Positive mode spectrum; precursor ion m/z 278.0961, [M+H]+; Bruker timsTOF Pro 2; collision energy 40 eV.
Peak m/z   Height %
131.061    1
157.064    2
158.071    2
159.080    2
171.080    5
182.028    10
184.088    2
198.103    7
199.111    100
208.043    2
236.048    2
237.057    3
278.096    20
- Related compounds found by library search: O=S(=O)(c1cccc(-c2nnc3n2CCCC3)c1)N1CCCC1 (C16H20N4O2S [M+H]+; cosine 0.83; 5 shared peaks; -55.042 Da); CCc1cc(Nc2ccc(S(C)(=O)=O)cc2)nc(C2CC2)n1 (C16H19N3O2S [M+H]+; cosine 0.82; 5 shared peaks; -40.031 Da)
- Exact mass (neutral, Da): 277.0885
- Top-ranked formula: C13H15N3O2S
- The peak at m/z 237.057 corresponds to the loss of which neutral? C3H5
- rdbe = 8
- Structure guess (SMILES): c12nnc(-c3cccc(S(C)(=O)=O)c3)n1CCCC2
